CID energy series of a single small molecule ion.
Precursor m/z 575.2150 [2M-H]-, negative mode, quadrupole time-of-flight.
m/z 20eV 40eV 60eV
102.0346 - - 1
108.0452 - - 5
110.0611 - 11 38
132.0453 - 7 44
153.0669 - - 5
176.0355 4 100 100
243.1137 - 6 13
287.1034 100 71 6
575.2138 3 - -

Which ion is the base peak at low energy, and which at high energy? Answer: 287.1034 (C15H15N2O4-) and 176.0355 (C9H6NO3-), respectively.
Q: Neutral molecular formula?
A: C15H16N2O4
Q: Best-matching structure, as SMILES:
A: N#CC1(C(=O)NCc2cccc(C(=O)O)c2)CCOCC1
